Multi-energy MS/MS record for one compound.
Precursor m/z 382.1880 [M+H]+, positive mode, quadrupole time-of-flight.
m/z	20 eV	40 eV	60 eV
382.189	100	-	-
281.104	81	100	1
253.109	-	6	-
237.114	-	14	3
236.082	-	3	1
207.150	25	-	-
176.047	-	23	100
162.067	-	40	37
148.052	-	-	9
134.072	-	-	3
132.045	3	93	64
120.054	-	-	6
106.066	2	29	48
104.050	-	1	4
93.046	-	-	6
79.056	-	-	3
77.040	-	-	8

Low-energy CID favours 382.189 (C20H24N5O3+), whereas high-energy CID favours 176.047 (C8H6N3O2+).
{"fragments": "281.104 C15H13N4O2+, 237.114 C14H13N4+, 207.150 C12H19N2O+, 176.047 C8H6N3O2+, 162.067 C8H8N3O+, 132.045 C8H6NO+, 106.066 C7H8N+", "formula": "C20H23N5O3", "smiles": "C1(O)CCN(Cc2ccccc2NC(=O)c2cnc3c(cnn3C)c2O)CC1"}
